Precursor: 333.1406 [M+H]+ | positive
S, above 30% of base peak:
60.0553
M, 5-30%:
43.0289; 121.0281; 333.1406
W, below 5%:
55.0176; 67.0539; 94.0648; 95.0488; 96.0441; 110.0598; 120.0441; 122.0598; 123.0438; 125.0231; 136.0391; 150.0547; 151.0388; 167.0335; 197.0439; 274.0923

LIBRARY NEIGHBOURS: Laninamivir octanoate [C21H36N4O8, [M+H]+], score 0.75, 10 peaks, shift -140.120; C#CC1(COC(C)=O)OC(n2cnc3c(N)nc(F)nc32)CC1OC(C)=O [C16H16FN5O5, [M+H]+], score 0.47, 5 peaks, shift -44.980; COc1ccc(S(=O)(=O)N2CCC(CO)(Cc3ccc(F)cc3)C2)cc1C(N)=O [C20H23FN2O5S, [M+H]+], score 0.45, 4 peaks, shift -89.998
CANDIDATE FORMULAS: C12H20N4O7 (+0.4 ppm), C11H24O11 (+4.4 ppm), C10H25N2O8P (-4.6 ppm); 33 CHNOPSFCl formulas within 5 ppm
FORMULA: C12H20N4O7
RDBE: 5
NAME: Zanamivir
SMILES: CC(=O)NC1C(N=C(N)N)C=C(C(=O)O)OC1C(O)C(O)CO
INSTRUMENT: Orbitrap ID-X
COLLISION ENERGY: merged NCE 15/20/60
